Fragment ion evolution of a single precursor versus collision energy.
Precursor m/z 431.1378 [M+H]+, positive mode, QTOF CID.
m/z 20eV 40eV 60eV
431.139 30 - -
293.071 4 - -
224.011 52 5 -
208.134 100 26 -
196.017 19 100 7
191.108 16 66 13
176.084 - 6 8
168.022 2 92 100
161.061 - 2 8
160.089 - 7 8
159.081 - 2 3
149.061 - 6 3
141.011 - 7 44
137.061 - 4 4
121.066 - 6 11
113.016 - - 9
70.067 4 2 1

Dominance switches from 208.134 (C12H18NO2+) to 168.022 (C8H7ClNO+) across the collision energy range.
Fragments	224.011 C10H7ClNO3+; 208.134 C12H18NO2+; 196.017 C9H7ClNO2+; 191.108 C12H15O2+; 168.022 C8H7ClNO+; 141.011 C7H6ClO+; 121.066 C8H9O+
Formula	C22H23ClN2O5
Smiles	COc1ccc(OC)c(C2CCCN2C(=O)CN2C(=O)COc3ccc(Cl)cc32)c1
